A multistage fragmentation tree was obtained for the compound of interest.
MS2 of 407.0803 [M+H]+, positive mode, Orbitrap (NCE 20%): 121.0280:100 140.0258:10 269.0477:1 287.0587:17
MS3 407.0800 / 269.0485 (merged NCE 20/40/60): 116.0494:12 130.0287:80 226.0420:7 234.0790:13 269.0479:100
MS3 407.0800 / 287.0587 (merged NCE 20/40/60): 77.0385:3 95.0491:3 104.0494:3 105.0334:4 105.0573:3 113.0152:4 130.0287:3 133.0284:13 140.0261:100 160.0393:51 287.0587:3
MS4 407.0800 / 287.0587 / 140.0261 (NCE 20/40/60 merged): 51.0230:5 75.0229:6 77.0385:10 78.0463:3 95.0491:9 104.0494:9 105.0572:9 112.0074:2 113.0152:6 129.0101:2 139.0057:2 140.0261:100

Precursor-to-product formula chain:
C22H16ClN2O4+, minus C7H6O3 gives C15H10ClN2O+
C22H16ClN2O4+, minus C7H4O2 gives C15H12ClN2O2+, minus C8H5NO2 gives C7H7ClN+
{"formula": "C22H15ClN2O4", "class": "Benzene and substituted derivatives / Anilides", "smiles": "c1cccc2c1C(=O)N(Cc1cc(Cl)ccc1NC(=O)c1ccccc1O)C2=O", "name": "CPPHA"}
